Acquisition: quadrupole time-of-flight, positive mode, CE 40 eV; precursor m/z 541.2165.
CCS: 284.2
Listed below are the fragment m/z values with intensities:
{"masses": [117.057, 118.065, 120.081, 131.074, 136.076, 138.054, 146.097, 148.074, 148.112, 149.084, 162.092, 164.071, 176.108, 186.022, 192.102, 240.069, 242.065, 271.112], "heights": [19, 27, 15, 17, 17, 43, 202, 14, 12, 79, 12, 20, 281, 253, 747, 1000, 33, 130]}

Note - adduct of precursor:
[2M+H]+
Proposed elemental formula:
C12H18N2O3S
Report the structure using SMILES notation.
CNS(=O)(=O)c1ccc(NC2CCC2)cc1OC
